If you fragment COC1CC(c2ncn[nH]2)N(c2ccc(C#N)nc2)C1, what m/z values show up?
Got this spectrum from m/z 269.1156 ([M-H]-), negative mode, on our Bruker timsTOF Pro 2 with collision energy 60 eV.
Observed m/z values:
91.031 28 C5H3N2-
94.041 30 C4H4N3-
103.030 5 C6H3N2-
106.041 13 C5H4N3-
107.049 5
108.057 12 C5H6N3-
116.025 4 C6H2N3-
118.041 100 C6H4N3-
122.036 3 C5H4N3O-
142.041 7 C8H4N3-
143.036 3
168.056 4 C10H6N3-
Ion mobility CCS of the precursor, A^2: 163.4
